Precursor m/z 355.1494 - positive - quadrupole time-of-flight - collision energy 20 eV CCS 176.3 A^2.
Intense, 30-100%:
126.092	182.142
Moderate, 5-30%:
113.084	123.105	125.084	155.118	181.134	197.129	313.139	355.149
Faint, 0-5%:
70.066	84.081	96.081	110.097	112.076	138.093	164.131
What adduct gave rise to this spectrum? [M+H]+. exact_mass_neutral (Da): 354.1413. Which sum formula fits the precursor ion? C17H24FN2O3S+. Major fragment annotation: 313.139 C15H22FN2O2S+; 182.142 C10H18N2O+; 155.118 C8H15N2O+; 126.092 C7H12NO+; 125.084 C7H11NO+; 123.105 C8H13N+; 113.084 C6H11NO+; 84.081 C5H10N+. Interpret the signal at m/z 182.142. C10H18N2O+. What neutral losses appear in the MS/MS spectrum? C2H2O (ketene) to 313.139. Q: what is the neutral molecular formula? C17H23FN2O3S. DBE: 7. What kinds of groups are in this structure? amide, sulfonamide, benzene ring, pyrrolidine, aryl fluoride. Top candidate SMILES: c1c(C)ccc(S(=O)(=O)N2CCCC2CN(C(C)=O)C2CC2)c1F.
